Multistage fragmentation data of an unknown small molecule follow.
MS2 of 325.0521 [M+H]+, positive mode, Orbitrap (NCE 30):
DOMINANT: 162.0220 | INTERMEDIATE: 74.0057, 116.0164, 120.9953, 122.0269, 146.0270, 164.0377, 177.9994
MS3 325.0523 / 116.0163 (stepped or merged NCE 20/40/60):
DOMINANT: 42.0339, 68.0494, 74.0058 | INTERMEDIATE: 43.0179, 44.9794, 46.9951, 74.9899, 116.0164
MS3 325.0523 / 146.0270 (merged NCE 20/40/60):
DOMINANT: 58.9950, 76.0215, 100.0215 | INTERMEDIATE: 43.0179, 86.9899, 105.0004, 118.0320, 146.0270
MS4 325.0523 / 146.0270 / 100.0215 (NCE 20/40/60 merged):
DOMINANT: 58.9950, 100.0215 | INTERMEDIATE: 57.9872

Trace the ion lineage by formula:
C10H17N2O6S2+, minus C6H11NO5S gives C4H6NOS+
C10H17N2O6S2+, minus C5H9NO4S gives C5H8NO2S+, minus CH2O2 gives C4H6NS+
Suggest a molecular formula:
C10H16N2O6S2
What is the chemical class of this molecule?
Carboxylic acids and derivatives / Amino acids, peptides, and analogues
Give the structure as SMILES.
CC(=O)NC(CSSCC(NC(C)=O)C(=O)O)C(=O)O
Name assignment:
N,N'-Diacetyl-L-cystine
